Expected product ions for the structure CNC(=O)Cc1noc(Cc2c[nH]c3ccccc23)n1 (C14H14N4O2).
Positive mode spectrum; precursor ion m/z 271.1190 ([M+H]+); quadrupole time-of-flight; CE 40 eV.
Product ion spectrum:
91.0549  30, 103.0548  47, 114.0669  32 <C4H8N3O+>, 118.0657  174 <C8H8N+>, 128.0499  47 <C9H6N+>, 130.0656  1000 <C9H8N+>, 140.0472  27 <C5H6N3O2+>, 145.0765  88
